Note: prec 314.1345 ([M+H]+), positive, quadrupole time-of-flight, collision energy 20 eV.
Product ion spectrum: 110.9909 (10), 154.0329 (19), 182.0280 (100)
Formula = C14H20FN3O2S
Smiles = CN(CC(=O)N1CCNCC(C)(F)C1)C(=O)c1ccsc1
